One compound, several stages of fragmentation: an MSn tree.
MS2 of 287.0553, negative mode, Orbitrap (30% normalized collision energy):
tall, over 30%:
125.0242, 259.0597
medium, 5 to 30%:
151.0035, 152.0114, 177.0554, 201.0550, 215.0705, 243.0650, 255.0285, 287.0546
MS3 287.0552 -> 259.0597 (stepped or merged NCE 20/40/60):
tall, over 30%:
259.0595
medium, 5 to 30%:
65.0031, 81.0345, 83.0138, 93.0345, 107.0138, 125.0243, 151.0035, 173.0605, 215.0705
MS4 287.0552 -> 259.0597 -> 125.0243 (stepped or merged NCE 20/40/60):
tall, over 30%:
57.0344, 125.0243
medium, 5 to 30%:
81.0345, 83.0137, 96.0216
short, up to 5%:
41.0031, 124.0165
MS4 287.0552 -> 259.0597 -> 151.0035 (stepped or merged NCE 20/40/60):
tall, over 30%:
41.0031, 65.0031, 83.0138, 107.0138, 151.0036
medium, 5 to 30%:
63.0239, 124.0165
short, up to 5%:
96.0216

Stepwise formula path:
C15H11O6- -(CO)-> C14H11O5- -(C8H6O2)-> C6H5O3-
C15H11O6- -(CO)-> C14H11O5- -(C7H8O)-> C7H3O4-
Adduct	[M-H]-
Formula	C15H12O6
Class	Aurone flavonoids / Auronols
Smiles	c1c(O)cc2c(c1O)C(=O)C(O)(Cc1ccc(O)cc1)O2
Name	Maesopsin
Main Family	Rhamnaceae
